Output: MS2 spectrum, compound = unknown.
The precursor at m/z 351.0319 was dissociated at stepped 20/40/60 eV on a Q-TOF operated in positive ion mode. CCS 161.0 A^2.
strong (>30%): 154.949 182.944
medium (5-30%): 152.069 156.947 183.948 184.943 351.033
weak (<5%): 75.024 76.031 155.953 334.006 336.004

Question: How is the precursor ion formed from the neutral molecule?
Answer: [M+H]+
Question: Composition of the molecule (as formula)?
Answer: C13H14BrF3N2O
Question: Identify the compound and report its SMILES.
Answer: NC1CCC(C(F)(F)F)N(C(=O)c2ccccc2Br)C1
Question: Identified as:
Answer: 1-(2-bromobenzoyl)-6-(trifluoromethyl)piperidin-3-amine
